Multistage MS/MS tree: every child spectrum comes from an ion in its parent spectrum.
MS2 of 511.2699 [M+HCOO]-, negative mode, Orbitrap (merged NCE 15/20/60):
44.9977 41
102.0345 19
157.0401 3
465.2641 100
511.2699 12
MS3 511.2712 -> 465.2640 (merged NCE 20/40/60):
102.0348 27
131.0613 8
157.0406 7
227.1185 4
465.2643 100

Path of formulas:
C31H35N4O3- -(CH2O2)-> C30H33N4O-
Formula: C30H34N4O
Structure, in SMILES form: N#Cc1ccc(CNC(=O)CCCCCN2CCN(c3ccccc3-c3ccccc3)CC2)cc1
